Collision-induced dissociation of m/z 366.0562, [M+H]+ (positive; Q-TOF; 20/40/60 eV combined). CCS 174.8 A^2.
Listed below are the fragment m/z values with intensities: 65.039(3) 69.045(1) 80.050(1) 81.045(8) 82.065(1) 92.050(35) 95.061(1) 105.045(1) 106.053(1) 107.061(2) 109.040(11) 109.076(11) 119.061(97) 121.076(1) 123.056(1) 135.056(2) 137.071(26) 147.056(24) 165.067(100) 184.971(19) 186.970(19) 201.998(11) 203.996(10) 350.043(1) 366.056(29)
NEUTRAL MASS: 365.0487
PRECURSOR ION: C14H17BrN5O2+
FRAGMENTS: 165.067 C8H9N2O2+; 119.061 C7H7N2+; 92.050 C6H6N+
FORMULA: C14H16BrN5O2
RDBE: 9
GROUPS: amide; pyrazole; pyrimidine; aryl bromide
SMILES: CC(NC(=O)c1c[nH]nc1C1CCOC1)c1ncc(Br)cn1
